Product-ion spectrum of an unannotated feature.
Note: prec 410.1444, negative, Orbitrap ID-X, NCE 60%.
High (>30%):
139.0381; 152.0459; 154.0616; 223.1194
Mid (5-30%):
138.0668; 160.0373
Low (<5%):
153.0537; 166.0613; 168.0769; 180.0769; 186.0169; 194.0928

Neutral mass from [M-H]-: 410.1444 + 1.0073 = 411.1517 Da.
Note: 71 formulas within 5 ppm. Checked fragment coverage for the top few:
C18H20F3N5O3 -0.4 ppm, 100%
C12H22FN7O8 +0.7 ppm, 100%
C16H25N7O2S2 +1.4 ppm, 100%
Candidates C18H20F3N5O3 and C12H22FN7O8 explain the spectrum equally; C18H20F3N5O3 is correct (-0.4 ppm, RDBE 10).
Diagnostic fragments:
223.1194 C10H15N4O2-, loss of C8H4F3NO
160.0373 C7H5F3N-, loss of C11H14N4O3
154.0616 C6H8N3O2-, loss of C12H11F3N2O
152.0459 C6H6N3O2-, loss of C12H13F3N2O
138.0668 C6H8N3O-, loss of C12H11F3N2O2
Structural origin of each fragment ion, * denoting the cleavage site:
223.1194 *N1CCN(c2cc(OC)nc(OC)n2)CC1
160.0373 *Nc1cccc(C(F)(F)F)c1
154.0616 *N(*)c1cc(OC)nc(OC)n1
152.0459 *N(*)c1cc(OC)nc(OC)n1
Spectrum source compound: COc1cc(N2CCN(C(=O)Nc3cccc(C(F)(F)F)c3)CC2)nc(OC)n1, C18H20F3N5O3.
